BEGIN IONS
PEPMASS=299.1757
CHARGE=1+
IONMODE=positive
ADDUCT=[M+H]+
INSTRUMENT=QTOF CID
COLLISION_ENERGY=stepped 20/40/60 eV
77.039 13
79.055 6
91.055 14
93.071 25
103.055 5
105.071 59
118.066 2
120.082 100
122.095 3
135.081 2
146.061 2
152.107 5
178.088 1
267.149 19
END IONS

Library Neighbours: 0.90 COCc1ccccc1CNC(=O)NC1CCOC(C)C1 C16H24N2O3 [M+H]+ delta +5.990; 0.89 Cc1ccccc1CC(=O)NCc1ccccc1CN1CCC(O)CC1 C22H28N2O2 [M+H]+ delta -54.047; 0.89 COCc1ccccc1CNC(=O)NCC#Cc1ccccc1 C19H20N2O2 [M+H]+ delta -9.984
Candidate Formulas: C18H22N2O2 (+1.0 ppm), C12H28Cl2N4 (-2.3 ppm), C10H26N4O4S (+3.2 ppm), C16H27O3P (-4.6 ppm), C16H21F3N2 (+9.2 ppm); 25 CHNOPSFCl formulas within 10 ppm
Formula: C18H22N2O2
Precursor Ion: C18H23N2O2+
Fragments: 120.082 C8H10N+; 105.071 C8H9+; 93.071 C7H9+
Smiles: C(OC)c1ccccc1CNC(=O)NCc1cccc(C)c1
